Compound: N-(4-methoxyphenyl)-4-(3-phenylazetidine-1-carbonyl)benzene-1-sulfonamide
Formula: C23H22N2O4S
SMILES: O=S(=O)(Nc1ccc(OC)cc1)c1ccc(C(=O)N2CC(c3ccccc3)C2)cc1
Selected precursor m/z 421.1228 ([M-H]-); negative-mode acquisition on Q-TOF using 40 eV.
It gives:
'300.0709','100'[C16H14NO3S-] '252.1037','52'
'236.1084','32'[C16H14NO-] '406.1014','15'[C22H18N2O4S-]
'302.0386','9' '196.0078','8'[C8H6NO3S-]
'148.0411','7' '238.0751','5'
CCS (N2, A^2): 209.2
